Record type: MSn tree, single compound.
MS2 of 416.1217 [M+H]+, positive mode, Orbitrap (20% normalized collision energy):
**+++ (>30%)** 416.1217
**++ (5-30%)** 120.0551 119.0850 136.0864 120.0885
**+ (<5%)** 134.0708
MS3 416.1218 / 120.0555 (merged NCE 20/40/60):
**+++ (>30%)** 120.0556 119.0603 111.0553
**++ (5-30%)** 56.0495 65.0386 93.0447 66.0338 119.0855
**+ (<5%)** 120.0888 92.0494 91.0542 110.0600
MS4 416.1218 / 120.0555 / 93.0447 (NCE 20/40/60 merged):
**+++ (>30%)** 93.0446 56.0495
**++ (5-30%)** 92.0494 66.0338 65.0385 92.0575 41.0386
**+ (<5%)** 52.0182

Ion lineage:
C21H17F3N3O3+, minus C15H11F3O3 gives C6H6N3+, minus CHN gives C5H5N2+
- Proposed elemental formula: C21H16F3N3O3
- Chemical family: Organoheterocyclic compounds / Benzoxazepines
- Which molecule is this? Eleclazine
- Enter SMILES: c1(CN2CCOc3ccc(-c4ccc(OC(F)(F)F)cc4)cc3C2=O)ncccn1
